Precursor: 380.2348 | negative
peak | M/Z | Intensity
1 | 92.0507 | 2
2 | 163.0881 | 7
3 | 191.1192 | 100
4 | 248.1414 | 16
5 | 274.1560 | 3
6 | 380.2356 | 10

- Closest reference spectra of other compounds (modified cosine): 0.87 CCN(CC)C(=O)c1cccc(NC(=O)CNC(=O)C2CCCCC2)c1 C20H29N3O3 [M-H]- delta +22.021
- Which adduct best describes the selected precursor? [M-H]-
- Exact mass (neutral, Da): 381.2416
- Candidate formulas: C23H31N3O2 (+1.2 ppm), C20H35ClF3N (+2.8 ppm), C15H35N5O4S (+2.9 ppm), C15H36ClN7S (-5.4 ppm), C28H31N (-9.4 ppm); 33 CHNOPSFCl formulas within 10 ppm
- Provide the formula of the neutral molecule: C23H31N3O2
- Annotate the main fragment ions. 248.1414 C13H18N3O2-, 191.1192 C11H15N2O-, 163.0881 C9H11N2O-
- Structural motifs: amide, secondary amine, benzene ring
- Elucidated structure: CCN(CC)C(=O)c1cccc(NC(=O)CNC(C)c2cc(C)ccc2C)c1
- Instrument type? Bruker timsTOF Pro 2
- CE: 40 eV
- Collision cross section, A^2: 206.0
